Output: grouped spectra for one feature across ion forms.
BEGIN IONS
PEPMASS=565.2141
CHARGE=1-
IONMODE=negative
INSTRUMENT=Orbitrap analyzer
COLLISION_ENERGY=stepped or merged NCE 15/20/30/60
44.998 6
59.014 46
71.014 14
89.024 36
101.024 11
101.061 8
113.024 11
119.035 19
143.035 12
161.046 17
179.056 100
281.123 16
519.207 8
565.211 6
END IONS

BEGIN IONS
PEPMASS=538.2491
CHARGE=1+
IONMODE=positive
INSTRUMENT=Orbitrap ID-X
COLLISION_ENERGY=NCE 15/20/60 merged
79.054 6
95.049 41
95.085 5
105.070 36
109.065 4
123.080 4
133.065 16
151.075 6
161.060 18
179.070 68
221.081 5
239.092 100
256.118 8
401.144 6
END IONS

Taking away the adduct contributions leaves 520.2159 from 565.2141 as [M+HCOO]-, 520.2153 from 538.2491 as [M+NH4]+.
Formula	C23H36O13
Fragments	from the [M+HCOO]- precursor, 179.056 C6H11O6-; 161.046 C6H9O5-; 119.035 C4H7O4-; 89.024 C3H5O3-; 59.014 C2H3O2-
Np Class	Terpenoids / Monoterpenoids / Iridoids monoterpenoids
Smiles	CC(=O)OCC1(O)C(O)CC2C(COC3OC(CO)C(O)C(O)C3O)=COC(OC(=O)CC(C)C)C21
